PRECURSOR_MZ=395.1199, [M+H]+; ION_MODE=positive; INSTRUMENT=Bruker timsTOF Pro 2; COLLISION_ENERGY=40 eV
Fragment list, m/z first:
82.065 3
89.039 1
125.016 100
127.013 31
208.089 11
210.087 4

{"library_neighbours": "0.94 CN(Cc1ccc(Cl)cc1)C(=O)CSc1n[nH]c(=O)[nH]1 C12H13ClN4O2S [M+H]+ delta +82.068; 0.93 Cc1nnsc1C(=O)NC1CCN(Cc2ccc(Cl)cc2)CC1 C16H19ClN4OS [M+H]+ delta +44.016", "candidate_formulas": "C19H23ClN2O3S (+2.1 ppm), C10H28ClN6O2PS2 (-3.8 ppm), C15H19N6O5P (-7.2 ppm), C14H28Cl2O8 (-8.9 ppm); 186 CHNOPSFCl formulas within 10 ppm", "formula": "C19H23ClN2O3S", "smiles": "COc1ccccc1S(=O)(=O)NC1CCN(Cc2ccc(Cl)cc2)CC1"}
